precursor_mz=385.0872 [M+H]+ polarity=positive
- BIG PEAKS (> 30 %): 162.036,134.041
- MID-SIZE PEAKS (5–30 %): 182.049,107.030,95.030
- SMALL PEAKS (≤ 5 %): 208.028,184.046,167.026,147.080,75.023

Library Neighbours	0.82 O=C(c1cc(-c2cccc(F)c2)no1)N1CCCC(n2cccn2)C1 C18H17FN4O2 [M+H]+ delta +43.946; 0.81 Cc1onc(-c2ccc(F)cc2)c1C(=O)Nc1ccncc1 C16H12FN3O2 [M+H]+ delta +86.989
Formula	C19H14ClFN4O2
Fragments	162.036 C9H5FNO+; 134.041 C8H5FN+; 95.030 C6H4F+
Smiles	Cc1onc(-c2ccc(F)cc2)c1C(=O)Nc1nc2cc(Cl)ccc2n1C
Instrument	Bruker timsTOF Pro 2
Collision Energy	60 eV
Ccs	186.3
